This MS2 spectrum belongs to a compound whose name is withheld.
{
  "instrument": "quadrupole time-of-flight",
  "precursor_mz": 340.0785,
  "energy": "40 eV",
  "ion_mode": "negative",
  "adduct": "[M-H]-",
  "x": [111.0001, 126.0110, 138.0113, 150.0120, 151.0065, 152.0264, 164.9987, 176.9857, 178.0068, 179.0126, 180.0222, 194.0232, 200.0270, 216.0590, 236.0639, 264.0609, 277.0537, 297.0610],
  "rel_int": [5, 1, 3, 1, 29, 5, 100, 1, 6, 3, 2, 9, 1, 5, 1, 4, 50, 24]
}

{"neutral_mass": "341.0855", "precursor_ion": "C14H13ClF2N5O-", "formula": "C14H14ClF2N5O", "rdbe": "9", "smiles": "O=C(CC1CCC(F)(F)C1)Nc1ccc(Cl)cc1-c1nnn[nH]1"}
